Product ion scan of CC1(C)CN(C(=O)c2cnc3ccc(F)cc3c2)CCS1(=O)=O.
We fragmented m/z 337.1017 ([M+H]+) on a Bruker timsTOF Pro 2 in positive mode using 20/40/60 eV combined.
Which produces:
146.0413 14
147.0485 8
148.0566 14
161.0647 6
174.0358 4
176.0518 35
217.0778 5
229.0782 3
337.1032 100
CCS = 179.1
